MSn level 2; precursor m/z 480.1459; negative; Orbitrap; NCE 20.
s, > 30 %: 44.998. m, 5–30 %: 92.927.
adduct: [M+HCOO]-
formula: C21H21N7O2S
smiles: N1(S(=O)(=O)c2ccccc2)CCCN(c2ccc3nnc(-c4cccnc4)n3n2)CC1
